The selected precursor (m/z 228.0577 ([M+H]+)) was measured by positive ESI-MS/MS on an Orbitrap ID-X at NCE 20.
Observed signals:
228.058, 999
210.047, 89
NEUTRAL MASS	227.0506
CANDIDATE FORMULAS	C9H7F2N3O2 (-0.9 ppm), C14H10ClN (+1.1 ppm), C12H6FN3O (+4.1 ppm); 7 CHNOPSFCl formulas within 5 ppm
FORMULA	C9H7F2N3O2
PRECURSOR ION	C9H8F2N3O2+
SMILES	Cc1cc(C(F)F)n2ncc(C(=O)O)c2n1
